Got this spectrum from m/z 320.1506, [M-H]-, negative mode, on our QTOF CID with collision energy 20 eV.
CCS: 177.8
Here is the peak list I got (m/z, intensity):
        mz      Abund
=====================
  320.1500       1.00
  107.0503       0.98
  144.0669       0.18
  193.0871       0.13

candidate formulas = C17H23NO5 (+0.8 ppm), C15H28FNOS2 (-5.5 ppm), C14H27NO5S (-9.7 ppm); 28 CHNOPSFCl formulas within 10 ppm
formula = C17H23NO5
smiles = Cc1cccc(OCCCC(=O)N2CCOC(CC(=O)O)C2)c1
